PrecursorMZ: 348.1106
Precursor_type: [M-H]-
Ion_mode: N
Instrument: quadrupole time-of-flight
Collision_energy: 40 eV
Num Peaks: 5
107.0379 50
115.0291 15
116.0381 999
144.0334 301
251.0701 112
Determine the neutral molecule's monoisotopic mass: 349.1175
m/z 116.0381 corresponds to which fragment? C7H4N2-
Best-fit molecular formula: C18H15N5O3
Tentative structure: Cc1nnc(COc2ccc(NC(=O)c3ccc4[nH]cnc4c3)cc2)o1
